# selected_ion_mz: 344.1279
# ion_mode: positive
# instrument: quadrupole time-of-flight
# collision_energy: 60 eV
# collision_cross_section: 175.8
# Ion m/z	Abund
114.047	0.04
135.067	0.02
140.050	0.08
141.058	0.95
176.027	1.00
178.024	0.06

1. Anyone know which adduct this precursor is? [M+H]+
2. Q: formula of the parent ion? C17H19ClN5O+
3. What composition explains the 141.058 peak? C10H7N+
4. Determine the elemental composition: C17H18ClN5O
5. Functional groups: methoxy; tertiary amine; benzene ring; pyridine; pyrrolidine; aryl chloride
6. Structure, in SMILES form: COC1CC(c2ncn[nH]2)N(Cc2cc(Cl)cc3cccnc23)C1
7. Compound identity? 6-chloro-8-{[(2S,4R)-4-methoxy-2-(1H-1,2,4-triazol-5-yl)pyrrolidin-1-yl]methyl}quinoline
